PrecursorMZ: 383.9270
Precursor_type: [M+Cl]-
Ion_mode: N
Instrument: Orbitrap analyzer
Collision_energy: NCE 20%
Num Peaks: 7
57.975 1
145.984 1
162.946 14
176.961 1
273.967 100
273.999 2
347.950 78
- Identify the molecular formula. C11H9ClFN3OS3
- Can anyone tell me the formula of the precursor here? C11H9Cl2FN3OS3-
- In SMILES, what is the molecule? CSc1nsc(SCC(=O)Nc2ccc(F)c(Cl)c2)n1
